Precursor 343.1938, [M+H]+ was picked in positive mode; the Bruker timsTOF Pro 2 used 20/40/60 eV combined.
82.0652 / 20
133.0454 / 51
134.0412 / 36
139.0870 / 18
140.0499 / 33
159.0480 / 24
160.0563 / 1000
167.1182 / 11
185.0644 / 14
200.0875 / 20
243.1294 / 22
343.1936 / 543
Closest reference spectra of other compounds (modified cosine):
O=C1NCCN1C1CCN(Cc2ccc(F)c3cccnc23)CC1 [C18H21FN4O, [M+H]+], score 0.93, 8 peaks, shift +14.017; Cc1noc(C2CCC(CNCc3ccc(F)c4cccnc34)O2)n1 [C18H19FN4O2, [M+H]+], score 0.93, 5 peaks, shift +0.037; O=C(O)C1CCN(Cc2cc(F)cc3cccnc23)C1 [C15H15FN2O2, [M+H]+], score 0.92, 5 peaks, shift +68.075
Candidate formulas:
C19H23FN4O (+2.7 ppm), C12H31N4O3PS (+3.1 ppm), C18H27FO5 (+6.6 ppm), C15H32Cl2N2O2 (+7.1 ppm); 41 CHNOPSFCl formulas within 10 ppm
Deduce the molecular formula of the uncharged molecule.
C19H23FN4O
What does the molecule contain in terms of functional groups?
tertiary amine, urea, benzene ring, pyridine, piperidine, aryl fluoride
In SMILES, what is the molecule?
CN1CCN(C2CCN(Cc3ccc(F)c4cccnc34)CC2)C1=O
